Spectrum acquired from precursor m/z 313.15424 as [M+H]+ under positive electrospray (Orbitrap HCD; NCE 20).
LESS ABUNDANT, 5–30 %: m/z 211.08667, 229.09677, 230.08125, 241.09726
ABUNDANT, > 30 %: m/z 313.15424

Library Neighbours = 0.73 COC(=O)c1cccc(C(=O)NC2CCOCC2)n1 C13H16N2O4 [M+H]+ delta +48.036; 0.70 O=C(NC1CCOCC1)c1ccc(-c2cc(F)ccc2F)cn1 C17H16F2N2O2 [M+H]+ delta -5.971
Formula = C18H20N2O3
Smiles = COc1ccccc1-c1ccc(C(=O)NC2CCOCC2)nc1
